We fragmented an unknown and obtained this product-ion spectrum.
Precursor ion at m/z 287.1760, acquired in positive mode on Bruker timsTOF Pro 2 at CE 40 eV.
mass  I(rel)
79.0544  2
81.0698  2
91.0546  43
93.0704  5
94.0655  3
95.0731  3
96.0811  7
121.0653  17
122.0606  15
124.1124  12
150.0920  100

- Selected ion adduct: [M+H]+
- Candidate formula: C17H22N2O2
- Suggested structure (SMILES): CCn1c(C)cc(C(=O)NCc2ccccc2OC)c1C
